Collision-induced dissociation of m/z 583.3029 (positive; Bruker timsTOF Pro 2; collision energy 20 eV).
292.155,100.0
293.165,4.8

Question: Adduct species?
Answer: [2M+H]+
Question: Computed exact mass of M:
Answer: 291.1471
Question: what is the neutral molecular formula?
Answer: C16H21NO4
Question: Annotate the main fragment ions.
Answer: 292.155 C16H22NO4+
Question: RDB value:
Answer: 7
